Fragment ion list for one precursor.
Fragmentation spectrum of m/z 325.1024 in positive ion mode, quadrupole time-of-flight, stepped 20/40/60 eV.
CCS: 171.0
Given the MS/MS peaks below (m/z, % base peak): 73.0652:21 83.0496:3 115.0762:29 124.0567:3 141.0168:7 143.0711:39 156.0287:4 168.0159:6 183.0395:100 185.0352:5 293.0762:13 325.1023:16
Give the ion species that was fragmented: [M+H]+
So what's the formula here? C15H17FN2O3S
Structure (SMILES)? COC(=O)CC(C)CC(=O)Nc1nc2c(C)c(F)ccc2s1
